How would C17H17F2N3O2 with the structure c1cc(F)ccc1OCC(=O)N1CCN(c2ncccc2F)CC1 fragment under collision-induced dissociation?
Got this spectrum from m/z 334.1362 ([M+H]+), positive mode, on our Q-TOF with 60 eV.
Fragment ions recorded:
mz <- c(75.0235, 76.0191, 77.0393, 85.0530, 95.0297, 96.0250, 97.0454, 112.0565, 113.0516, 119.0606, 123.0359, 125.0402, 125.0515, 137.0514, 139.0670, 165.0830)
intensity <- c(11, 6, 8, 12, 62, 39, 16, 9, 28, 7, 8, 9, 38, 100, 46, 7)
assignment <- c(NA, NA, NA, "C4H7NO+", "C6H4F+", NA, NA, NA, NA, "C7H7N2+", NA, "C7H6FO+", "C6H6FN2+", "C7H6FN2+", "C7H8FN2+", NA)
CCS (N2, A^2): 167.1
